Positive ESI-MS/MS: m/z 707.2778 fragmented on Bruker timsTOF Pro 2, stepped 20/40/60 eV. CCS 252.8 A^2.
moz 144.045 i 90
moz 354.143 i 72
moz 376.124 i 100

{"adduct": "[2M+H]+", "formula": "C17H18F3N3O2", "fragments": "354.143 C17H19F3N3O2+; 144.045 C9H6NO+", "rdbe": "9", "smiles": "CC(=O)N1CC(NC(=O)c2ccc3[nH]ccc3c2)CCC1C(F)(F)F"}
